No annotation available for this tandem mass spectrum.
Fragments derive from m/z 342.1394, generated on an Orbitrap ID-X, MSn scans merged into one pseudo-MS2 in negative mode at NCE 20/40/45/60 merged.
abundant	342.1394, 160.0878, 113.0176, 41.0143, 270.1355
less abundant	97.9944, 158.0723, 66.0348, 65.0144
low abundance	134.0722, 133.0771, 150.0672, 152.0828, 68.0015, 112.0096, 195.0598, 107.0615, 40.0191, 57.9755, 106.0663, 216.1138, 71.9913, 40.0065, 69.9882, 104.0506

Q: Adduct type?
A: [M-H]-
Q: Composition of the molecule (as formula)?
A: C17H21N5OS
Q: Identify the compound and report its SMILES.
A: Cc1csc(NC(=O)C2CCCN(c3cc4c(nn3)CCC4)C2)n1
Q: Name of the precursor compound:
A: 1-{5H,6H,7H-cyclopenta[c]pyridazin-3-yl}-N-(4-methyl-1,3-thiazol-2-yl)piperidine-3-carboxamide
